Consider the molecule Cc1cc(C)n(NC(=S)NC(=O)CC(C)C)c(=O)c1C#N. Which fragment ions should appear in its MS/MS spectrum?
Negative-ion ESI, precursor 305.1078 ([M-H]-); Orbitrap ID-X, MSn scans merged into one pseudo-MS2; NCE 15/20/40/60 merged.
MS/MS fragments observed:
# Peak m/z	Abund (%)
40.007	12
41.014	18
41.998	2
57.976	3
68.002	15
72.987	7
125.072	100
146.048	15
147.056	4
157.044	39
162.067	4
305.107	3
